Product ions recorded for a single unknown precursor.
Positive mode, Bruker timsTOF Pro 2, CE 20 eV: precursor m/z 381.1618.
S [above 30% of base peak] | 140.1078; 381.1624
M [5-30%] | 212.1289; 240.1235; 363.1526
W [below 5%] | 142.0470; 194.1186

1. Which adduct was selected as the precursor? [M+H]+
2. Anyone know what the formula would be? C19H22F2N2O4
3. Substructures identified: carboxylic acid, amide, lactam, benzene ring, piperidine, aryl fluoride
4. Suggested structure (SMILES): O=C(O)CCC1CCCN(C(=O)C2CC(=O)N(c3cc(F)cc(F)c3)C2)C1
5. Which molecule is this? 3-{1-[1-(3,5-difluorophenyl)-5-oxopyrrolidine-3-carbonyl]piperidin-3-yl}propanoic acid
